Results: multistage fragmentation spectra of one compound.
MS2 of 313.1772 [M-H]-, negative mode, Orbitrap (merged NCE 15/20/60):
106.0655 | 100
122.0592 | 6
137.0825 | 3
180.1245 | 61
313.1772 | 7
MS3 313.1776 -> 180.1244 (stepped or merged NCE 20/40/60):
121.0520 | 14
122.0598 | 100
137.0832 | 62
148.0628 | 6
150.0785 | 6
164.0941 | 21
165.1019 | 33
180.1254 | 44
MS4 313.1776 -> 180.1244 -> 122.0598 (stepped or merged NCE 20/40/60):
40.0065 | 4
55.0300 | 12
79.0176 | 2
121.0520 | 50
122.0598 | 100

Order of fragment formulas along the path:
C16H21N6O- -(C8H7NO)-> C8H14N5-
Q: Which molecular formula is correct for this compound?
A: C16H22N6O
Q: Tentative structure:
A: Cc1ccccc1NC(=O)Nc1cnc(N(C)C)nc1N(C)C
